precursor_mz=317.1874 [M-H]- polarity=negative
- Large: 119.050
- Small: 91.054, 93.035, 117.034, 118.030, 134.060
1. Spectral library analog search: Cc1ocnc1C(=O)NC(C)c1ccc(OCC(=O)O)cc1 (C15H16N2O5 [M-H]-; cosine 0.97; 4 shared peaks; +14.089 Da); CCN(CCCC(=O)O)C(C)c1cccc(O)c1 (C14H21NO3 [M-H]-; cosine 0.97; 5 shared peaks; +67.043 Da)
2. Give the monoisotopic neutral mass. 318.1943
3. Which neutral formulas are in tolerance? C18H26N2O3 (+1.0 ppm), C15H27FN2O4 (-2.5 ppm), C12H27N6O2P (+4.3 ppm), C13H26F4N2O2 (+5.1 ppm), C16H25F3N2O (+8.7 ppm); 17 CHNOPSFCl formulas within 10 ppm
4. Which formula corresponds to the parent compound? C18H26N2O3
5. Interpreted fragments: 119.050 C8H7O-; 93.035 C6H5O-
6. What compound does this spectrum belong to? N-[(1R)-1-(3-hydroxyphenyl)ethyl]-3-(oxan-4-yl)pyrrolidine-1-carboxamide
7. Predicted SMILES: CC(NC(=O)N1CCC(C2CCOCC2)C1)c1cccc(O)c1
8. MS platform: Bruker timsTOF Pro 2
9. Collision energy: 60 eV
10. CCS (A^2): 177.0
